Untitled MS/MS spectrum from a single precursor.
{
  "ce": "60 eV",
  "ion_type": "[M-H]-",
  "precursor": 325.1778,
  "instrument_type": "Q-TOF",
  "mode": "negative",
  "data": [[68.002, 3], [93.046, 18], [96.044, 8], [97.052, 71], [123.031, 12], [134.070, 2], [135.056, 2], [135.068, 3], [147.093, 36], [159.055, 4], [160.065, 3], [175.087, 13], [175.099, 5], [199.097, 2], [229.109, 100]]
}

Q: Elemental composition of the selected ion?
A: C17H21N6O-
Q: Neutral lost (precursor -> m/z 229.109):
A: C5H8N2
Q: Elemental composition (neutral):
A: C17H22N6O
Q: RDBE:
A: 10
Q: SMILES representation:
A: C(=O)(Nc1nnc(C)n1C1CC1)C1CN(c2ccccn2)CC1C
